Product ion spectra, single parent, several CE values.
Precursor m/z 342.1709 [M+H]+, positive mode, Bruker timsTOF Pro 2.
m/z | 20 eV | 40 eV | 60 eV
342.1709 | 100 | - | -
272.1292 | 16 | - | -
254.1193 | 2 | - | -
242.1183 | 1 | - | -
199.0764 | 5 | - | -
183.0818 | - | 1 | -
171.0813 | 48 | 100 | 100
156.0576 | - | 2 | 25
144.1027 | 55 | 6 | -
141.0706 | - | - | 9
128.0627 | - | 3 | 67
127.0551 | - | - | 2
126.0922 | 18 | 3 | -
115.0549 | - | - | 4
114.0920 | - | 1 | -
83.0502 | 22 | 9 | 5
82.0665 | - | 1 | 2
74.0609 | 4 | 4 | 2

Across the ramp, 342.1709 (C20H24NO4+) is the base peak at the low end and 171.0813 (C12H11O+) at the high end.
FORMULA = C20H23NO4
SMILES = COc1ccc2cccc(CC(=O)N3CCOC4(CCOC4)C3)c2c1
